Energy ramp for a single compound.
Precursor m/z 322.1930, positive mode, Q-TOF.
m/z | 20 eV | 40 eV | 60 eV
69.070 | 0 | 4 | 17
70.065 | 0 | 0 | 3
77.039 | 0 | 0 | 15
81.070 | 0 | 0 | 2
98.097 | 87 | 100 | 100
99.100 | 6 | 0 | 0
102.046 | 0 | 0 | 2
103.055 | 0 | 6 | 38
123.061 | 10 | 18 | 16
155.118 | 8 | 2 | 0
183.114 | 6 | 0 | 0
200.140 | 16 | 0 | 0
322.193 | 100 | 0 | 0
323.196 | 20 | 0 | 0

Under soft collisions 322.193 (C17H25FN3O2+) leads; under hard collisions 98.097 (C6H12N+) leads.
adduct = [M+H]+
fragments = 200.140 C9H18N3O2+; 123.061 C8H8F+; 103.055 C8H7+; 98.097 C6H12N+; 77.039 C6H5+; 69.070 C5H9+
formula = C17H24FN3O2
smiles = Fc1ccc(C(C)NC(=O)CNC(=O)CN2CCCC2C)cc1
